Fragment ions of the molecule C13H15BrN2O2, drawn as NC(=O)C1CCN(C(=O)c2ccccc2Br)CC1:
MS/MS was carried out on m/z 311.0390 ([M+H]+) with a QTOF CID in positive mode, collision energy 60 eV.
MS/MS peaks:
Dominant (over 30%): m/z 154.9495 [C6H4Br+] 182.9469
Intermediate (5 to 30%): m/z 76.0311 [C6H4+]
Minor (up to 5%): m/z 75.0236 [C6H3+]
CCS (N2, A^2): 156.5
